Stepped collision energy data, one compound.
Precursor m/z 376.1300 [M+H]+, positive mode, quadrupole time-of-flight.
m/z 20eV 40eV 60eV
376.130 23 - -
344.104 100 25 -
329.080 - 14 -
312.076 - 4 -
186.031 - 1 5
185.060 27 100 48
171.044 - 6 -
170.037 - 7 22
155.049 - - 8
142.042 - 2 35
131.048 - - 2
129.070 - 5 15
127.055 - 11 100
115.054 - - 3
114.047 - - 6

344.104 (C20H14N3O3+) rules the low-energy spectrum, and 127.055 (C10H7+) rules the high-energy one.
Q: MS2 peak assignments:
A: 344.104 C20H14N3O3+, 185.060 C12H9O2+, 170.037 C9H4N3O+, 142.042 C8H4N3+, 129.070 C10H9+, 127.055 C10H7+
Q: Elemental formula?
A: C21H17N3O4
Q: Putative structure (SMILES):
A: COC(=O)c1n[nH]c2ccc(NC(=O)c3cc4ccccc4cc3OC)cc12
